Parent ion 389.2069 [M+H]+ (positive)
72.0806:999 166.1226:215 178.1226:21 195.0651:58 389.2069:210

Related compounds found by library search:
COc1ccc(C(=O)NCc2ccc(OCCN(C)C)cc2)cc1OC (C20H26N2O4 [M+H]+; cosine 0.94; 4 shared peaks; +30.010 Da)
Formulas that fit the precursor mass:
C21H28N2O5 (-0.5 ppm), C13H32N4O7S (+1.2 ppm), C16H29ClN6O3 (+1.7 ppm), C21H34ClFOS (-1.7 ppm), C24H27F3O (-4.6 ppm); 39 CHNOPSFCl formulas within 5 ppm
What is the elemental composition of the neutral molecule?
C21H28N2O5
Precursor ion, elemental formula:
C21H29N2O5+
Lost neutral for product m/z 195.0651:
C11H18N2O
Name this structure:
trimethobenzamide
Structure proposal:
C(NC(=O)c1cc(OC)c(OC)c(OC)c1)c1ccc(OCCN(C)C)cc1
MS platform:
Orbitrap ID-X
Energy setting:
20% (normalized)
